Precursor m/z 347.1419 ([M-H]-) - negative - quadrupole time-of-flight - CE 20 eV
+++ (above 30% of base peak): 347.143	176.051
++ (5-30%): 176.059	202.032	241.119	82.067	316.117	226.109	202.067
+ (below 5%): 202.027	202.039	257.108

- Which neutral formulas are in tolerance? C11H21FN8O2S (-0.1 ppm), C18H21FN2O4 (+1.8 ppm), C16H29O4PS (-9.3 ppm); 68 CHNOPSFCl formulas within 10 ppm
- Candidate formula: C18H21FN2O4
- Any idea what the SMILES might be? COCCC1COCCN1C(=O)Cc1coc(-c2ccc(F)cc2)n1
- Name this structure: 2-[2-(4-fluorophenyl)-1,3-oxazol-4-yl]-1-[3-(2-methoxyethyl)morpholin-4-yl]ethan-1-one
